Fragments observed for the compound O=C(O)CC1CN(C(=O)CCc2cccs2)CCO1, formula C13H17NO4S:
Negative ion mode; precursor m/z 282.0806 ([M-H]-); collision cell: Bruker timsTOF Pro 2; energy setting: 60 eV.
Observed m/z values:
strong (>30%): 82.9965 [C4H3S-]
medium (5-30%): 111.0276 [C6H7S-] 109.0119 [C6H5S-]
weak (<5%): 155.0174
